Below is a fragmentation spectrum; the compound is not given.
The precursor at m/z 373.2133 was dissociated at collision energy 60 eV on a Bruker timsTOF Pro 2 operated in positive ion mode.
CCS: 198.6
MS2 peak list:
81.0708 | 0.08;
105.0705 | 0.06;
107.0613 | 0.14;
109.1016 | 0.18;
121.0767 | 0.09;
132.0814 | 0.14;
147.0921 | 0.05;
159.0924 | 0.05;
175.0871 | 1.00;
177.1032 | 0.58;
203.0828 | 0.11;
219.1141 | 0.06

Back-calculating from [M+H]+, 373.2133 - 1.0073 yields a neutral mass of 372.2060 Da.
56 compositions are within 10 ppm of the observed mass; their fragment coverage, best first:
C21H28N2O4 +3.0 ppm, 100%
C14H28N8O2S +1.2 ppm, 96%
C15H29N6O3P +5.8 ppm, 96%
C16H26F2N6O2 -6.7 ppm, 96%
C14H25FN8O3 +7.1 ppm, 96%
Best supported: C21H28N2O4, mass error +3.0 ppm, RDBE 9.
Explained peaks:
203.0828 C11H11N2O2+, loss of C10H18O2
177.1032 C10H13N2O+, loss of C11H16O3
175.0871 C10H11N2O+, loss of C11H18O3
132.0814 C9H10N+, loss of C12H19NO4
121.0767 C7H9N2+, loss of C14H20O4
109.1016 C8H13+, loss of C13H16N2O4
107.0613 C6H7N2+, loss of C15H22O4
The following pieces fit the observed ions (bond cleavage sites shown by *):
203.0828 *C(=O)Nc1ccc(N2CCCC2=O)cc1
177.1032 *Nc1ccc(N2CCCC2=O)cc1
175.0871 *Nc1ccc(N2CCCC2=O)cc1
109.1016 *C(*)(C)C1CCCCC1
Conclusion: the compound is CC(CC(=O)O)(C(=O)Nc1ccc(N2CCCC2=O)cc1)C1CCCCC1, formula C21H28N2O4.
